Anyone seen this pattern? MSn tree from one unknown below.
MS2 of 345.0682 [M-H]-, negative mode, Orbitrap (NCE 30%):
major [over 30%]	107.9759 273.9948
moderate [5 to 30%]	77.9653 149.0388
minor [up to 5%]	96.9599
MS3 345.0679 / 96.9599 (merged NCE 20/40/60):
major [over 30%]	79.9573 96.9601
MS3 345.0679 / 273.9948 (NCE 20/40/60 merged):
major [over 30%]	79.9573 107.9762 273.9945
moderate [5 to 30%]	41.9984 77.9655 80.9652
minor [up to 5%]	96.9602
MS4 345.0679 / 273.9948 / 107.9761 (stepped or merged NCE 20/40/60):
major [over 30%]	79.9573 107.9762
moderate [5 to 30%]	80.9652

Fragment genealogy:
C14H18ClN2O4S-, minus C4H9N gives C10H9ClNO4S-
FORMULA	C14H19ClN2O4S
SMILES	O=C(O)C(CNS(=O)(=O)N1CCCC1)Cc1ccc(Cl)cc1
NAME	2-[(4-chlorophenyl)methyl]-3-[(pyrrolidine-1-sulfonyl)amino]propanoic acid
